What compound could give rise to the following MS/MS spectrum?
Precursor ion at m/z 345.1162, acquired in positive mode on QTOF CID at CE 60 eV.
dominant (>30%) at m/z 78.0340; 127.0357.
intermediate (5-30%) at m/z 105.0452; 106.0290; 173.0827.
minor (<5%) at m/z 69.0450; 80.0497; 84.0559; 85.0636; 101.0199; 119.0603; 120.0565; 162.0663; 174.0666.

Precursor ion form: [M+H]+
What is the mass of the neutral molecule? 344.1085
Elemental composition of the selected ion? C17H15F2N4O2+
Which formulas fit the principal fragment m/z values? 173.0827 C9H9N4+, 127.0357 C7H5F2+, 78.0340 C5H4N+
Peak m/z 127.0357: C7H5F2+
For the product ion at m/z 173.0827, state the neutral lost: C8H6F2O2
Proposed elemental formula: C17H14F2N4O2
Rings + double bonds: 12
Which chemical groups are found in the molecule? amide; benzene ring; pyridine; aryl fluoride
What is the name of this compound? 2-(2,5-difluorophenyl)-N-{2-[5-(pyridin-2-yl)-1,2,4-oxadiazol-3-yl]ethyl}acetamide
2D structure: O=C(Cc1cc(F)ccc1F)NCCc1noc(-c2ccccn2)n1
